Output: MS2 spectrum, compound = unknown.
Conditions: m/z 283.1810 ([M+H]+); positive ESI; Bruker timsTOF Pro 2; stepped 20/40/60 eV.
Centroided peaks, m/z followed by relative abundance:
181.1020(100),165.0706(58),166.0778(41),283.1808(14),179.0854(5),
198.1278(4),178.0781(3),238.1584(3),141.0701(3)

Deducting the [M+H]+ adduct from the precursor gives 283.1810 - 1.0073 = 282.1737 Da.
formula_candidates=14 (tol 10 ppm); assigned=C18H22N2O; error=+1.8 ppm; rdbe=9
Can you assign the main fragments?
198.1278 C14H16N+, loss of C4H7NO
181.1020 C14H13+, loss of C4H10N2O
179.0854 C14H11+, loss of C4H12N2O
166.0778 C13H10+, loss of C5H13N2O
165.0706 C13H9+, loss of C5H14N2O
All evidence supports C18H22N2O with the connectivity CNC(C)C(=O)NCc1cccc(-c2ccc(C)cc2)c1.
